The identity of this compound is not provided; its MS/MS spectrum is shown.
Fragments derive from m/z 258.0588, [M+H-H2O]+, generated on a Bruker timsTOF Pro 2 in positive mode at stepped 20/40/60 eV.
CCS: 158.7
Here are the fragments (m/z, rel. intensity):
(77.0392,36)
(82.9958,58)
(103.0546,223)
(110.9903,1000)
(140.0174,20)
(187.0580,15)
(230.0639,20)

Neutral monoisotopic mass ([M+H-H2O]+): 258.0588 + 17.0033 = 275.0621 Da
Taking C14H13NO3S from the 33 candidates at 10 ppm (+1.7 ppm error, RDBE 9).
Assigned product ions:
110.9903 C5H3OS+, loss of C9H9NO
103.0546 C8H7+, loss of C6H5NO2S
82.9958 C4H3S+, loss of C10H9NO2
77.0392 C6H5+, loss of C8H7NO2S; phenyl
Hence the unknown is O=C(NCC(C(=O)O)c1ccccc1)c1cccs1, corresponding to C14H13NO3S.
